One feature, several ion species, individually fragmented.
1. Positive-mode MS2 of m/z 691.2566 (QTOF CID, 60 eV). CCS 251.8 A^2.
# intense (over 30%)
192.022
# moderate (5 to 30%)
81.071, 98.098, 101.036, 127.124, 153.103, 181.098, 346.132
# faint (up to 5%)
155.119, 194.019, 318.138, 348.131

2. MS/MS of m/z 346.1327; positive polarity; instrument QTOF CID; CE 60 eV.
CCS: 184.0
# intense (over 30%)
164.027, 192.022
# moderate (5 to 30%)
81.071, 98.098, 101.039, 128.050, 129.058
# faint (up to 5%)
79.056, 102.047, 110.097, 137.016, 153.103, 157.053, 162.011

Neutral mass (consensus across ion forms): 345.1247 from 691.2566 as [2M+H]+, 345.1254 from 346.1327 as [M+H]+
FORMULA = C18H20ClN3O2
FRAGMENTS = from the [2M+H]+ precursor, 346.132 C18H21ClN3O2+; 192.022 C10H7ClNO+; 181.098 C9H13N2O2+; 153.103 C8H13N2O+; 127.124 C7H15N2+
SMILES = Cc1[nH]c2ccc(Cl)cc2c1C(=O)N1CC(=O)NC2CCCCC21
